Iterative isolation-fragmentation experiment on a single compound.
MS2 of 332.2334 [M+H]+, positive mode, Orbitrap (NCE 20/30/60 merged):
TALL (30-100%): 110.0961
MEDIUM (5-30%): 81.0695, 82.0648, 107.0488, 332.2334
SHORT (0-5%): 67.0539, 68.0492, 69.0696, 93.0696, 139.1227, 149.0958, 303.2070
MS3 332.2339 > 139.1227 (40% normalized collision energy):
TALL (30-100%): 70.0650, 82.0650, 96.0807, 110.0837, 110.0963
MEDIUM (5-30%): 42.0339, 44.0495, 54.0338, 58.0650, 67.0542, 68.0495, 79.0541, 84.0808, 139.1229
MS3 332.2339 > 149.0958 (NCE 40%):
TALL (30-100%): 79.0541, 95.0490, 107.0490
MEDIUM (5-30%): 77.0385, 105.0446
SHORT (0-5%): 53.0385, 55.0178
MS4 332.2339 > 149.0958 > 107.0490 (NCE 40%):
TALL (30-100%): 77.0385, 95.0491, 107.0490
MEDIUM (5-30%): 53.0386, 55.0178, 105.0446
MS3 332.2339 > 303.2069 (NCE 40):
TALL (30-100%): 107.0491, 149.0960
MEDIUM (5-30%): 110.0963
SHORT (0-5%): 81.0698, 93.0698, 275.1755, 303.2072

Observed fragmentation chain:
C19H30N3O2+ -(C11H15NO2)-> C8H15N2+
C19H30N3O2+ -(C9H17N3O)-> C10H13O+ -(C3H6)-> C7H7O+
C19H30N3O2+ -(CH3N)-> C18H27N2O2+
- Best-fit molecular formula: C19H29N3O2
- Report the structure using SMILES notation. CC(C)Oc1cccc(CNC(=O)CNC2CCNC23CCC3)c1
